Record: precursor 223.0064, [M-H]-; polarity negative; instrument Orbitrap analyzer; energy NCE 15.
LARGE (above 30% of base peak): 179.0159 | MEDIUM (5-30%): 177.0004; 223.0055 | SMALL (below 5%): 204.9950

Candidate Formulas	C5H9ClN4O2S (+0.9 ppm), C10H8O4S (-2.9 ppm), C11H9FS2 (+3.2 ppm); 8 CHNOPSFCl formulas within 5 ppm
Formula	C10H8O4S
Neutral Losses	CO2 (carbon dioxide) to 179.0159, CH2O2 (formic acid (or H2O + CO)) to 177.0004
Rdbe	7
Smiles	O=C(O)C(O)c1ccc(O)c2ccsc12
